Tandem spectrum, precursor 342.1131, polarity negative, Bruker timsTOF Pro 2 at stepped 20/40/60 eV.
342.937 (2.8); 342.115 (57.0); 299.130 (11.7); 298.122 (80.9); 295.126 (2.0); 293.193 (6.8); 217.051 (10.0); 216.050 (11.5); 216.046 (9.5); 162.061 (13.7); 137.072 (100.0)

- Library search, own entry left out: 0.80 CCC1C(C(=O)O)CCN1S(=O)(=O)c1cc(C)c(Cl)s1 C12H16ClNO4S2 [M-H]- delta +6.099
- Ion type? [M-H]-
- Formulas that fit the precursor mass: C14H21N3O5S (+0.5 ppm), C17H20F3NOS (-4.1 ppm), C11H19F6NO4 (-4.2 ppm), C12H24ClFN3O3P (-7.0 ppm), C18H21N3S2 (+7.8 ppm); 68 CHNOPSFCl formulas within 10 ppm
- Which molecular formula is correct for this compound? C14H21N3O5S
- Identify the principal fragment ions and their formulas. 298.122 C13H20N3O3S-, 216.046 C7H10N3O3S-, 162.061 C6H12NO2S-, 137.072 C7H9N2O-
- Double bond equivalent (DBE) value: 6
- Structure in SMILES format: CCC1C(C(=O)O)CCN1S(=O)(=O)c1cnn(C2CCOC2)c1
